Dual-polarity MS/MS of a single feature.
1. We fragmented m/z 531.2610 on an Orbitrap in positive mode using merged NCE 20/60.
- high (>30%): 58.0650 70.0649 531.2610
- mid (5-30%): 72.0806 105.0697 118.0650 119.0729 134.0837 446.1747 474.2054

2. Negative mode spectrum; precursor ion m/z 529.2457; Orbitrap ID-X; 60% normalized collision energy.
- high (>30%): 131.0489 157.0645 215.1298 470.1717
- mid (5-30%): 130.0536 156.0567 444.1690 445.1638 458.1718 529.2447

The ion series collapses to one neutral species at 530.2537 from 531.2610 as [M+H]+; 530.2530 from 529.2457 as [M-H]-.
{"formula": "C31H30N8O", "fragments": "from the [M+H]+ precursor, 474.2054 C28H24N7O+, 105.0697 C8H9+, 72.0806 C4H10N+, 70.0649 C4H8N+, 58.0650 C3H8N+", "smiles": "Cc1cccc(C)c1-n1c(=O)c2cnc(Nc3ccc(N4CCN(C)CC4)cc3)nc2n2c3ccccc3nc12", "name": "Lck Inhibitor"}
